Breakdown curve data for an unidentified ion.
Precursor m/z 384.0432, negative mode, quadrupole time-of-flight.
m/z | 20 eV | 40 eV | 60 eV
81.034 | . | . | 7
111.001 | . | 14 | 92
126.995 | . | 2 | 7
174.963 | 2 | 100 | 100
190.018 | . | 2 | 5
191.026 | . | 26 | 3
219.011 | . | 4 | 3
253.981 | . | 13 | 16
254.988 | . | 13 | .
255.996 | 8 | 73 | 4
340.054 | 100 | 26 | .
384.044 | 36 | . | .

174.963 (C6H4ClO2S-) becomes the base peak at high energy, while 340.054 (C14H15ClN3O3S-) holds that role at low energy.
Ionized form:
[M-H]-
Which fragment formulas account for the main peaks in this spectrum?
340.054 C14H15ClN3O3S-, 255.996 C9H7ClN3O2S-, 253.981 C9H5ClN3O2S-, 174.963 C6H4ClO2S-, 111.001 C6H4Cl-
Formula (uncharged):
C15H16ClN3O5S
Identify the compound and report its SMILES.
O=C(O)c1ccc(S(=O)(=O)Nc2ccn(C3CCOCC3)n2)c(Cl)c1
